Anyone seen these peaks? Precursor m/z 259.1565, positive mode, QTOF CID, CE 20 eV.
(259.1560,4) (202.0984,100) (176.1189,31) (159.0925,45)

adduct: [M+H]+
formula: C14H18N4O
fragments: 202.0984 C11H12N3O+; 176.1189 C10H14N3+; 159.0925 C10H11N2+
smiles: Cn1nc(CCNC(=O)NC2CC2)c2ccccc21
